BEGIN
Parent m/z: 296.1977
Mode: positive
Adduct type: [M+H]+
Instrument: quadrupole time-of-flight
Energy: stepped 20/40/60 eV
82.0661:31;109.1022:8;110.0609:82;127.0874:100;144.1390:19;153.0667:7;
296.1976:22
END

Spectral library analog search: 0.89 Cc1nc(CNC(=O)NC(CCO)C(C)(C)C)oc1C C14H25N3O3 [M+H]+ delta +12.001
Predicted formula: C15H25N3O3
Fragment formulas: 153.0667 C7H9N2O2+; 144.1390 C8H18NO+; 127.0874 C6H11N2O+; 110.0609 C6H8NO+; 109.1022 C8H13+; 82.0661 C5H8N+
Functional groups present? urea
Putative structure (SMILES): CCc1nc(CNC(=O)NCC2CCCC(C)(C)O2)co1
Putative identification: 1-[(6,6-dimethyloxan-2-yl)methyl]-3-[(2-ethyl-1,3-oxazol-4-yl)methyl]urea
